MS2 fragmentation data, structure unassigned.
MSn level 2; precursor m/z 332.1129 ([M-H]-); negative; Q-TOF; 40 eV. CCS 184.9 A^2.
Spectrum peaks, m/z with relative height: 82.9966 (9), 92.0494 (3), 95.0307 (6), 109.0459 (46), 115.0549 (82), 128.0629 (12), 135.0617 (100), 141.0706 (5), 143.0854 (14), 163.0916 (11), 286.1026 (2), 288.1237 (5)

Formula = C18H20FNO2S
Groups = carboxylic acid; tertiary amine; benzene ring; piperidine; thiophene; aryl fluoride
Smiles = O=C(O)c1sccc1CN1CCC(Cc2ccccc2F)CC1
